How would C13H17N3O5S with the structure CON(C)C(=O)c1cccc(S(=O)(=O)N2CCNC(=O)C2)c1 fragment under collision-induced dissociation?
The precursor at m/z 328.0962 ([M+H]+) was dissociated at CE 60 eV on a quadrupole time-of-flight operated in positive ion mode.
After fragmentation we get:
* 105.0338 [100] "C7H5O+"
* 77.0388 [92] "C6H5+"
* 104.0260 [67]
* 76.0311 [52] "C6H4+"
* 99.0556 [43] "C4H7N2O+"
* 93.0336 [17]
* 71.0608 [16] "C3H7N2+"
* 121.0284 [15]
